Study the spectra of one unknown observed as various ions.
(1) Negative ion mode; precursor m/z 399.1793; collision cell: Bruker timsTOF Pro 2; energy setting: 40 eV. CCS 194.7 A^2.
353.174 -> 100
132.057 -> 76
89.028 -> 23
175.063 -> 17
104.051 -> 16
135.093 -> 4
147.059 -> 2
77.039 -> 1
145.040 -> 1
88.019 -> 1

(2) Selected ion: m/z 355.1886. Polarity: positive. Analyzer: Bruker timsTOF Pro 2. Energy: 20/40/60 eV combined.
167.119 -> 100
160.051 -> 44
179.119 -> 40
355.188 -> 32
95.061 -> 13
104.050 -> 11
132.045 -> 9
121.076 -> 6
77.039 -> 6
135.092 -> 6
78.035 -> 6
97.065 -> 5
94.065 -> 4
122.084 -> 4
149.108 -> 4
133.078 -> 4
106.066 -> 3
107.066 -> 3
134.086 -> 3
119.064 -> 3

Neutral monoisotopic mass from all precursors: 354.1811 from 399.1793 as [M+HCOO]-, 354.1813 from 355.1886 as [M+H]+.
{"formula": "C18H22N6O2", "fragments": "from the [M+HCOO]- precursor, 353.174 C18H21N6O2-, 175.063 C8H7N4O-, 132.057 C7H6N3-, 104.051 C7H6N-, 89.028 C6H3N-", "smiles": "Cn1nccc1C1OCCCC1CNC(=O)c1ccc2nnn(C)c2c1"}
